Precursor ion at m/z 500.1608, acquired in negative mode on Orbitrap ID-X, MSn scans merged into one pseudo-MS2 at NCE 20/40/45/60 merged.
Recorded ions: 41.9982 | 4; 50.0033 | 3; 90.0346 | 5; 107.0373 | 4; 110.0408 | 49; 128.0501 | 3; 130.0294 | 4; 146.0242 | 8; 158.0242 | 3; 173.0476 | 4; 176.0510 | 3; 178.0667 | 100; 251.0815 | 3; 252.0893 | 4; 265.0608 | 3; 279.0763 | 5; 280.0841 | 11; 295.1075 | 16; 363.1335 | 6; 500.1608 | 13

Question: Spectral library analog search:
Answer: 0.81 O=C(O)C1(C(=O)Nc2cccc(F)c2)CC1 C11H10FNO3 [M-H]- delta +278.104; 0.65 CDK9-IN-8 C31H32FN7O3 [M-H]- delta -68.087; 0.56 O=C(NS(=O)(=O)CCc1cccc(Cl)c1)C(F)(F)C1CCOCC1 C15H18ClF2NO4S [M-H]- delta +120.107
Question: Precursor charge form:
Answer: [M-H]-
Question: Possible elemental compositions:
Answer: C26H24ClN7O2 (+0.2 ppm), C26H23F4N3O3 (+1.0 ppm), C23H25ClFN7O3 (-2.1 ppm), C28H24FN3O5 (-3.8 ppm), C23H24FN5O7 (+4.2 ppm); 185 CHNOPSFCl formulas within 5 ppm
Question: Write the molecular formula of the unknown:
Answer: C28H24FN3O5
Question: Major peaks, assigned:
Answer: 363.1335 C21H19N2O4-, 295.1075 C17H15N2O3-, 280.0841 C16H12N2O3-, 279.0763 C16H11N2O3-, 110.0408 C6H5FN-, 107.0373 C6H5NO-, 90.0346 C6H4N-, 41.9982 CNO-
Question: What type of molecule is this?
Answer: Organooxygen compounds / Ethers
Question: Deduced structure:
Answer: C1CC1(C(=O)Nc1ccc(F)cc1)C(=O)Nc1ccc(Oc2ccnc3cc(OC)c(OC)cc23)cc1
Question: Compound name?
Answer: Cabozantinib
